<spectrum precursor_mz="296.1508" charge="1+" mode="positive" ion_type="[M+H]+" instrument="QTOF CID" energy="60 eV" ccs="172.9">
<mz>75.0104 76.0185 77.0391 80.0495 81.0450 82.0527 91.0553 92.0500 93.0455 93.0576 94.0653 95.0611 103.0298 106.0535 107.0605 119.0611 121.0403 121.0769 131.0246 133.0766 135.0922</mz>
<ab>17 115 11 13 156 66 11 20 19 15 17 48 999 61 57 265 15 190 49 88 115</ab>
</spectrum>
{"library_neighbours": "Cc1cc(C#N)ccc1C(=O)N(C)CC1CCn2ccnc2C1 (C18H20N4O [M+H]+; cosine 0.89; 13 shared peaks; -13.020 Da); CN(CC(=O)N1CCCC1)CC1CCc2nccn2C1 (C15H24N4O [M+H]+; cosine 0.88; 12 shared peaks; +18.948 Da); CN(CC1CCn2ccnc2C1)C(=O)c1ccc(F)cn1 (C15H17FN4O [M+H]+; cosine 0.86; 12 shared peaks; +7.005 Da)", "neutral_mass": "295.1433", "candidate_formulas": "C16H17N5O (+0.7 ppm), C13H23F2NO2S (+6.0 ppm), C12H25NO5S (-6.2 ppm), C10H22ClN5O3 (+8.2 ppm), C16H22FNOS (+9.9 ppm); 20 CHNOPSFCl formulas within 10 ppm", "formula": "C16H17N5O", "smiles": "CN(CC1CCc2nccn2C1)C(=O)c1ccc(C#N)cn1"}
